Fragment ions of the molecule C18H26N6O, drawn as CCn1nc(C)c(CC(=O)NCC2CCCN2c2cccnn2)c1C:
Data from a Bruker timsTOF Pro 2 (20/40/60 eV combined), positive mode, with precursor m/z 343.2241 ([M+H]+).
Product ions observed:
strong (>30%): 343.2248 [C18H27N6O+] 162.1032 [C9H12N3+] 137.1079 [C8H13N2+] 109.0764 [C6H9N2+]
medium (5-30%): 179.1298 [C9H15N4+] 108.0560 [C5H6N3+] 120.0561 [C6H6N3+]
weak (<5%): 134.0717 [C7H8N3+]
